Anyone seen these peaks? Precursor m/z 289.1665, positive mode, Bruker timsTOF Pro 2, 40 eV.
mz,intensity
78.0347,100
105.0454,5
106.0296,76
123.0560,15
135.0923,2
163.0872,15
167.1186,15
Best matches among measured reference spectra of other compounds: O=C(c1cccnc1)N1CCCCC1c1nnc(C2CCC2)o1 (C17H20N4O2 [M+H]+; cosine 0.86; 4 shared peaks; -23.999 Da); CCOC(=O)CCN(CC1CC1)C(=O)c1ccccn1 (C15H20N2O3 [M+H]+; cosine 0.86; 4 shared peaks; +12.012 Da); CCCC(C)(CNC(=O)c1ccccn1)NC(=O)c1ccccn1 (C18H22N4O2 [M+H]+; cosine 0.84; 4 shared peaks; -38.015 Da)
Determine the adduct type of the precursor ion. [M+H]+
Monoisotopic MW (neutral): 288.1586
Top-ranked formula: C15H20N4O2
What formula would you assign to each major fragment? 167.1186 C9H15N2O+; 163.0872 C9H11N2O+; 123.0560 C6H7N2O+; 106.0296 C6H4NO+; 105.0454 C6H5N2+; 78.0347 C5H4N+
Neutral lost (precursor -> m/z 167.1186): C6H6N2O
Substructures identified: amide; pyridine
Which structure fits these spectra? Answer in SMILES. CC(C)(C)c1nc(C(C)(C)NC(=O)c2ccccn2)no1
